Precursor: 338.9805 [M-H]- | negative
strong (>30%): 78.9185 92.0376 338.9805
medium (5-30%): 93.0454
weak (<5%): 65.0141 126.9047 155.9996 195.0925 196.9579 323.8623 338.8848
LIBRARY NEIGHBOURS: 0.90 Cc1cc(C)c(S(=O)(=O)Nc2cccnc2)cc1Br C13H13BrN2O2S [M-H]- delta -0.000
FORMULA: C13H13BrN2O2S
FRAGMENTS: 93.0454 C5H5N2-; 92.0376 C5H4N2-; 78.9185 Br-
DIAGNOSTIC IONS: 78.9185 = bromide
SMILES: Brc1cc(C)c(C)cc1S(=O)(=O)Nc1ccncc1
INSTRUMENT: Orbitrap ID-X
COLLISION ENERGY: NCE 20/60 merged
